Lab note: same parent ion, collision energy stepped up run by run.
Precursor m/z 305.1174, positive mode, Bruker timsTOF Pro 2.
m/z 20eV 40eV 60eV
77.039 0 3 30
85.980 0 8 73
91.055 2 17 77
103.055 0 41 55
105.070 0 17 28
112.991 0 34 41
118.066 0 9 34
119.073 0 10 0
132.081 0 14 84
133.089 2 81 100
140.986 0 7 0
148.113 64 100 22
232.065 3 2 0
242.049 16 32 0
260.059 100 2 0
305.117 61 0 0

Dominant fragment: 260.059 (C13H11ClN3O+) at low energy, 133.089 (C9H11N+) at high energy.
Adduct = [M+H]+
Fragments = 260.059 C13H11ClN3O+, 242.049 C13H9ClN3+, 148.113 C10H14N+, 133.089 C9H11N+, 132.081 C9H10N+, 119.073 C8H9N+, 118.066 C8H8N+, 112.991 C4H2ClN2+
Formula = C15H17ClN4O
Smiles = O=C(NC(CN(C)C)c1ccccc1)c1ncncc1Cl
